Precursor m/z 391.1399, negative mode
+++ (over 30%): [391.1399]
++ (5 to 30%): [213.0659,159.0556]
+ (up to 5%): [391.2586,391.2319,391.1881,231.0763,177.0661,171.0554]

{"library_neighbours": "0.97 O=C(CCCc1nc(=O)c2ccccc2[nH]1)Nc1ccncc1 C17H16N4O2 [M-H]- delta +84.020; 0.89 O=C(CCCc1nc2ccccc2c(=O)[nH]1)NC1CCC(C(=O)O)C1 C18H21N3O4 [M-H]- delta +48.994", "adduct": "[M-H]-", "candidate_formulas": "C11H26FN4O8P (-0.1 ppm), C21H20N4O4 (-3.3 ppm), C16H23ClF6N2 (+4.5 ppm); 70 CHNOPSFCl formulas within 5 ppm", "formula": "C21H20N4O4", "fragments": "213.0659 C12H9N2O2-; 171.0554 C10H7N2O-; 159.0556 C9H7N2O-", "smiles": "CN1C(=O)COc2cc(NC(=O)CCCc3nc(=O)c4ccccc4[nH]3)ccc21", "instrument": "Orbitrap ID-X", "collision_energy": "NCE 20"}
